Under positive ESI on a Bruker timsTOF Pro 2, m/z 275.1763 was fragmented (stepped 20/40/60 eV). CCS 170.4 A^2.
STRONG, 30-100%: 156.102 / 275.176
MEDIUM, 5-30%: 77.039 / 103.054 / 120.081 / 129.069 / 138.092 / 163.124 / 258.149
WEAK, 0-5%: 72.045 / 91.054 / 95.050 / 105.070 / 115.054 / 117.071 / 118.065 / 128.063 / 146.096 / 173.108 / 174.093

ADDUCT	[M+H]+
FRAGMENTS	258.149 C16H20NO2+, 163.124 C10H15N2+, 156.102 C8H14NO2+, 138.092 C8H12NO+, 129.069 C10H9+, 120.081 C8H10N+, 103.054 C8H7+, 77.039 C6H5+
FORMULA	C16H22N2O2
SMILES	O=C(C(O)C1CCC1)N1CCNC(c2ccccc2)C1
